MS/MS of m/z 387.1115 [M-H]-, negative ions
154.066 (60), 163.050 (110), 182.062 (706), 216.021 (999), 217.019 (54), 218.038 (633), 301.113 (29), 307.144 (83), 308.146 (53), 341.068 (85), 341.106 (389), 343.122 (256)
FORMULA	C20H21ClN2O4
PRECURSOR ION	C20H20ClN2O4-
SMILES	CC1CCC(C(=O)O)CN1C(=O)c1ccc(=O)n(Cc2ccccc2Cl)c1
NAME	1-{1-[(2-chlorophenyl)methyl]-6-oxo-1,6-dihydropyridine-3-carbonyl}-6-methylpiperidine-3-carboxylic acid
INSTRUMENT	Bruker timsTOF Pro 2
COLLISION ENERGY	40 eV
CCS	195.6
